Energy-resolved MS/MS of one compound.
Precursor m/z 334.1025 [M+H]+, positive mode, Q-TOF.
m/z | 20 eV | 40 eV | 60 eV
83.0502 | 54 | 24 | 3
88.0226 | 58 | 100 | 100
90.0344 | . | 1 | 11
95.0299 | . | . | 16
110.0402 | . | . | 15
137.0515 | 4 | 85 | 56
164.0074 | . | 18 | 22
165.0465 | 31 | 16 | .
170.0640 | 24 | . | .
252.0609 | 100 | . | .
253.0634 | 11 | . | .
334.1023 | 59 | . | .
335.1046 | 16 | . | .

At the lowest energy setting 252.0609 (C11H11FN3OS+) is the base peak; at the highest, 88.0226 (C3H6NS+) is.
FRAGMENTS: 252.0609 C11H11FN3OS+; 170.0640 C8H12NOS+; 165.0465 C8H6FN2O+; 137.0515 C7H6FN2+; 95.0299 C6H4F+; 88.0226 C3H6NS+; 83.0502 C5H7O+
FORMULA: C16H16FN3O2S
SMILES: c1ccc(F)c(-c2noc(C3CSCN3C(=O)C3CCC3)n2)c1
NAME: 5-(3-cyclobutanecarbonyl-1,3-thiazolidin-4-yl)-3-(2-fluorophenyl)-1,2,4-oxadiazole
